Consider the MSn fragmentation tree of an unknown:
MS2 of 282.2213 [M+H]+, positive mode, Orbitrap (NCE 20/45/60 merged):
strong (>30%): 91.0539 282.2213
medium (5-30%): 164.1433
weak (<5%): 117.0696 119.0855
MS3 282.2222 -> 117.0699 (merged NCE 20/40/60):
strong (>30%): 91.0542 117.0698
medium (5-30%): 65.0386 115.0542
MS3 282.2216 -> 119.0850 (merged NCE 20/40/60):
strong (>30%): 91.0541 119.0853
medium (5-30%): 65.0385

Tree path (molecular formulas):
C20H28N+ -(C11H19N)-> C9H9+
C20H28N+ -(C11H17N)-> C9H11+
- Give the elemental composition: C20H27N
- Compound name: Alverine
- Best-matching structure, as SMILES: CCN(CCCc1ccccc1)CCCc1ccccc1
